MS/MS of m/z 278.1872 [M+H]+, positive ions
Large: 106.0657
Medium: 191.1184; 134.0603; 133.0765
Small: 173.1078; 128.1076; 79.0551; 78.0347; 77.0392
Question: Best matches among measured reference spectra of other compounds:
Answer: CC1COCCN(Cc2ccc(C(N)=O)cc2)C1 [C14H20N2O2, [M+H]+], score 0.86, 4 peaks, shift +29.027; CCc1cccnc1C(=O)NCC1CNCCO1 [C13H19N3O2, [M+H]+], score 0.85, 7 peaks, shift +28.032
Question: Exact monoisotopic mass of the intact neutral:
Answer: 277.1790
Question: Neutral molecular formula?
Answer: C15H23N3O2
Question: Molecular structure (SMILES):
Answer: CCc1cccnc1C(=O)NCC(C)N1CCOCC1
Question: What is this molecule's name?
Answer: 3-ethyl-N-[2-(morpholin-4-yl)propyl]pyridine-2-carboxamide
Question: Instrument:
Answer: Bruker timsTOF Pro 2
Question: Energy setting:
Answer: 40 eV
